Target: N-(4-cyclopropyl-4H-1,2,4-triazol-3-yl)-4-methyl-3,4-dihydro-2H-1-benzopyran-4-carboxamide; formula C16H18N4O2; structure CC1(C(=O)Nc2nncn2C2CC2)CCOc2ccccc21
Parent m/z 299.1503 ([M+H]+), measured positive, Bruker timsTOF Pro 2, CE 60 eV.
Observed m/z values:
intense:
91.0547 [C7H7+]
moderate:
107.0497 [C7H7O+],147.0808 [C10H11O+],119.0861 [C9H11+],132.0573
faint:
77.0389 [C6H5+],131.0495 [C9H7O+],128.0624 [C10H8+],103.0545 [C8H7+],117.0704 [C9H9+]
CCS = 165.2
